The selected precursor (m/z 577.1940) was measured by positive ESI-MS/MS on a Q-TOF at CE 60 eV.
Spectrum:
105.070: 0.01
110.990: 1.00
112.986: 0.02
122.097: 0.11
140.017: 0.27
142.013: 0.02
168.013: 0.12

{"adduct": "[2M+H]+", "precursor_ion": "C30H33N4O4S2+", "formula": "C15H16N2O2S", "rdbe": "9", "smiles": "c1(NC(=O)CNC(=O)c2cccs2)c(C)cccc1C"}
